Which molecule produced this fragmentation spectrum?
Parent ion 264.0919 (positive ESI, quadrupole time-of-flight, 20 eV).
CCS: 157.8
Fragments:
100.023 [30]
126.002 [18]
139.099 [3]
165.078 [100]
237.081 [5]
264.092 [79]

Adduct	[M+H]+
Formula	C11H13N5OS
Smiles	Cc1ncsc1C(=O)Nc1nnc(C)n1C1CC1
Name	N-(4-cyclopropyl-5-methyl-4H-1,2,4-triazol-3-yl)-4-methyl-1,3-thiazole-5-carboxamide
